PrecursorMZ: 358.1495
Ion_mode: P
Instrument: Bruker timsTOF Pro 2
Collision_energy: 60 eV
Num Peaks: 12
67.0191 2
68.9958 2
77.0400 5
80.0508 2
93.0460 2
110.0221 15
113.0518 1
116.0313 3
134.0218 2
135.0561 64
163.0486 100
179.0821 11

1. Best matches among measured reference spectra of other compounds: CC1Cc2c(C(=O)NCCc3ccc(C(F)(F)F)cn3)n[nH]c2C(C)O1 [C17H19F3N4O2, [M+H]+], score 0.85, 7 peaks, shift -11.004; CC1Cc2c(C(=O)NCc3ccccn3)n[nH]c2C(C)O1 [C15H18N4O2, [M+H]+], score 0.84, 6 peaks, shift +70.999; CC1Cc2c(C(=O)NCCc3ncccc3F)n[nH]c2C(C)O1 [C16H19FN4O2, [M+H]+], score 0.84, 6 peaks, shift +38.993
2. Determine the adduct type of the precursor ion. [M+H]+
3. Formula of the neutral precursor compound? C15H18F3N5O2
4. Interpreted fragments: 179.0821 C9H11N2O2+, 163.0486 C6H6F3N2+
5. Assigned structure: CC1Cc2c(C(=O)NCc3cc(C(F)(F)F)n(C)n3)n[nH]c2C(C)O1
